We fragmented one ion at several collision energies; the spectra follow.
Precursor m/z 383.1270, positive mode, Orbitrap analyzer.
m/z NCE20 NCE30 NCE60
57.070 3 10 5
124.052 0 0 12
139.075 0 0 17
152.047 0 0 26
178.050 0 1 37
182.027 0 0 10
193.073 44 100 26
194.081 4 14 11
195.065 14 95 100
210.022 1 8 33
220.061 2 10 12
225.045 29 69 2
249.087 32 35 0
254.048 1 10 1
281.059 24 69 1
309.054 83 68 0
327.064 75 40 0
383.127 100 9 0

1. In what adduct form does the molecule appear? [M+H]+
2. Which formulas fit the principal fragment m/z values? 327.064 C13H15N2O6S+; 309.054 C13H13N2O5S+; 281.059 C12H13N2O4S+; 220.061 C11H10NO4+; 152.047 C8H8O3+; 139.075 C8H11O2+; 124.052 C7H8O2+
3. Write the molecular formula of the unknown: C17H22N2O6S
4. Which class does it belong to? Anisoles
5. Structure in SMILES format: CCCCOC(=O)CSc1nnc(-c2cc(OC)c(OC)c(OC)c2)o1
6. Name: butyl {[5-(3,4,5-trimethoxyphenyl)-1,3,4-oxadiazol-2-yl]sulfanyl}acetate
